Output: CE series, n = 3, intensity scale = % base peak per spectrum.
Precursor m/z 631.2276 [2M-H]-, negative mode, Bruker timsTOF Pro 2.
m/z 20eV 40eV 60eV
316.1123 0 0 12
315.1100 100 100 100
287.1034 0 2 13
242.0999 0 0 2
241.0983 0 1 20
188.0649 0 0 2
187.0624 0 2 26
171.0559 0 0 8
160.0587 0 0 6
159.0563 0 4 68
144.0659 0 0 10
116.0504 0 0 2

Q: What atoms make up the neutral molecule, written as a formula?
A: C15H16N4O4
Q: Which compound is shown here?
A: 4-hydroxy-1-[4-(1H-1,2,3-triazol-1-yl)benzoyl]piperidine-4-carboxylic acid
Q: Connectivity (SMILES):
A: O=C(c1ccc(-n2ccnn2)cc1)N1CCC(O)(C(=O)O)CC1
